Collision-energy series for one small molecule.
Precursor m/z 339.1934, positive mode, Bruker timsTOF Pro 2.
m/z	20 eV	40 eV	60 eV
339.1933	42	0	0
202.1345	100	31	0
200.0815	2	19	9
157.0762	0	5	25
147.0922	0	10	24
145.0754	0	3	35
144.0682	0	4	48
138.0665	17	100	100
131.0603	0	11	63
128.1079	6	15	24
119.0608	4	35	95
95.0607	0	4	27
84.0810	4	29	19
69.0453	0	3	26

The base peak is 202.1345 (C12H16N3+) when the collision energy is low and 138.0665 (C6H8N3O+) when it is high.
What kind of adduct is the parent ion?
[M+H]+
Fragmentation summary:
202.1345 C12H16N3+; 200.0815 C11H10N3O+; 157.0762 C10H9N2+; 147.0922 C9H11N2+; 145.0754 C9H9N2+; 144.0682 C9H8N2+; 138.0665 C6H8N3O+; 131.0603 C8H7N2+
Write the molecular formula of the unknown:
C18H22N6O
Annotated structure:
Cc1n[nH]c(C)c1NC(=O)N1CCC(c2c[nH]c3ncccc23)CC1
